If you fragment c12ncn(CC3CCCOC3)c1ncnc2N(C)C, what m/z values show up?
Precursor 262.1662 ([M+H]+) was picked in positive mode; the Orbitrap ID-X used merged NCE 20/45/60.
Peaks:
Tall [above 30% of base peak]: 164.093 [C7H10N5+]; 262.166 [C13H20N5O+]. Medium [5-30%]: 81.070 [C6H9+]. Short [below 5%]: 41.039 [C3H5+]; 43.018 [C2H3O+]; 55.054 [C4H7+]; 57.033 [C3H5O+]; 69.070 [C5H9+]; 79.054 [C6H7+]; 121.051 [C5H5N4+]; 149.070 [C6H7N5+]; 162.077 [C7H8N5+].
